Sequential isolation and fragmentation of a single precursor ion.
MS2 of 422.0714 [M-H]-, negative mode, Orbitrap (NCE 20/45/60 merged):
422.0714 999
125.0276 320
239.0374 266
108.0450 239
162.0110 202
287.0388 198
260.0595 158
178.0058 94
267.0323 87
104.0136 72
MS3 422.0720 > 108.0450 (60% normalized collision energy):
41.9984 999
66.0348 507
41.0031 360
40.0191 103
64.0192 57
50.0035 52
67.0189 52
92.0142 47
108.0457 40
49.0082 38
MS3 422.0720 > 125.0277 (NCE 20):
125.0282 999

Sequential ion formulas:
C22H14ClFN3O3- -(C16H8ClFN2O2)-> C6H6NO-
C22H14ClFN3O3- -(C16H10ClN2O2)-> C6H4FNO-
Question: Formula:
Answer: C22H15ClFN3O3
Question: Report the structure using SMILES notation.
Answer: Cc1ccc(C(=O)Nc2ccc(Oc3ccnc4cc(Cl)ccc34)c(F)c2)c(=O)[nH]1
